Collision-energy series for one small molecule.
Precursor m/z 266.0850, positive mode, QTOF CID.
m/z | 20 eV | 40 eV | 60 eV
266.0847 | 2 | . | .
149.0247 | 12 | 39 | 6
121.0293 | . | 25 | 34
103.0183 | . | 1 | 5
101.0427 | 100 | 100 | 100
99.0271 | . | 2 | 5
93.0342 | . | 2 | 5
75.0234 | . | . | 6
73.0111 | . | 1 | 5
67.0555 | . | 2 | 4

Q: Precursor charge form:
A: [M+H]+
Q: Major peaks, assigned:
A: 149.0247 C8H5O3+; 121.0293 C7H5O2+; 101.0427 C5H9S+
Q: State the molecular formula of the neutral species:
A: C13H15NO3S
Q: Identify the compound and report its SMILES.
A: O=C(O)c1cccc(C(=O)NCC2CCCS2)c1
Q: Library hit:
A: 3-{[(thiolan-2-yl)methyl]carbamoyl}benzoic acid
